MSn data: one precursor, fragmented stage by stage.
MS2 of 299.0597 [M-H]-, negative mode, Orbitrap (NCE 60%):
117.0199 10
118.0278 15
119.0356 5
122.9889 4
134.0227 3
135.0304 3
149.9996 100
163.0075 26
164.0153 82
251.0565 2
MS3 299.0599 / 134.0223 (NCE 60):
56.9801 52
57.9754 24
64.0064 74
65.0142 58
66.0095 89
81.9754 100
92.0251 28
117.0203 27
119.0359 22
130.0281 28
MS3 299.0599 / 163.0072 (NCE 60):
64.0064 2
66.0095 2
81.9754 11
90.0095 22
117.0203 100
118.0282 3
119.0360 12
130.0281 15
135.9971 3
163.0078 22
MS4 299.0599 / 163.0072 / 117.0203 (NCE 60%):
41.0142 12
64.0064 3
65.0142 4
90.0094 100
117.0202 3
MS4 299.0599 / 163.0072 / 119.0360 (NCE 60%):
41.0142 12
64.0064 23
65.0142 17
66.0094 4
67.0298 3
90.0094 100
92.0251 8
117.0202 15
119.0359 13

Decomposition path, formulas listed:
C14H11N4O2S-, minus C8H8O2 gives C6H3N4S-, minus CH2S gives C5HN4-
C14H11N4O2S-, minus C8H8O2 gives C6H3N4S-, minus CS gives C5H3N4-
{"formula": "C14H12N4O2S", "smiles": "c1(OC)ccc(C(=O)CSc2ncnc3nc[nH]c23)cc1"}
